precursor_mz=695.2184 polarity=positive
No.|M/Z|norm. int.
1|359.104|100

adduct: [2M+Na]+
neutral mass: 336.1144
formula: C16H20N2O4S
instrument: Bruker timsTOF Pro 2
collision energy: 40 eV
ccs: 262.8
